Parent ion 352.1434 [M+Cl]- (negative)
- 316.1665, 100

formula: C17H23N3O3
precursor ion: C17H23ClN3O3-
groups: amide; phenol; urea; benzene ring; piperidine
smiles: O=C(NCc1cccc(O)c1)NC1CCN(C(=O)C2CC2)CC1
instrument: Orbitrap ID-X
collision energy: 20% (normalized)
